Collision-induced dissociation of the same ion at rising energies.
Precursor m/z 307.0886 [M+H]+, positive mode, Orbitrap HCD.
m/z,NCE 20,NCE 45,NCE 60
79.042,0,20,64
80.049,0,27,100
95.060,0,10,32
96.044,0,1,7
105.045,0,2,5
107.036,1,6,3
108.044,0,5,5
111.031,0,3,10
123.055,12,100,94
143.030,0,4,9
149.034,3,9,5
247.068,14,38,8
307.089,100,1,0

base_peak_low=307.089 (C15H13F2N2O3+); base_peak_high=80.049 (C5H6N+)
{"fragments": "247.068 C13H9F2N2O+; 123.055 C6H7N2O+; 95.060 C5H7N2+; 80.049 C5H6N+; 79.042 C5H5N+", "formula": "C15H12F2N2O3", "smiles": "O=C(O)CC(NC(=O)c1ccncc1)c1ccc(F)cc1F"}
